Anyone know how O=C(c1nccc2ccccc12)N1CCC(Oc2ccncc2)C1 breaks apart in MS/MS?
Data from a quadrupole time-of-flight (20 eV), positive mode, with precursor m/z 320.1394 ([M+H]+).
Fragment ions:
LARGE (above 30% of base peak): 225.1029 [C14H13N2O+]. MEDIUM (5-30%): 128.0501 [C9H6N+]	156.0448 [C10H6NO+]	96.0451 [C5H6NO+]	320.1399 [C19H18N3O2+].
Ion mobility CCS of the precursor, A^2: 178.3
